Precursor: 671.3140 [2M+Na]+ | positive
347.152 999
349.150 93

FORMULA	C15H24N4O2S
INSTRUMENT	Bruker timsTOF Pro 2
COLLISION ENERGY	40 eV
CCS	256.8
